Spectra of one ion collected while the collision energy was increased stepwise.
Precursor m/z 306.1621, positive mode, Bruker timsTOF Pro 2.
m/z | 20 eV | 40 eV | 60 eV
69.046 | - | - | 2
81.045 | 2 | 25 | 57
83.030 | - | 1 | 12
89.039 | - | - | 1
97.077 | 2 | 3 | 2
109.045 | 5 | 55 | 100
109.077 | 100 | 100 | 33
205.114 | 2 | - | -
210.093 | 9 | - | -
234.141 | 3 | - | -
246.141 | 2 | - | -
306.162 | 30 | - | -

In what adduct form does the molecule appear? [M+H]+
Molecular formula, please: C16H20FN3O2
In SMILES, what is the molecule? CCn1ccnc1CN(CCC(=O)O)Cc1ccc(F)cc1
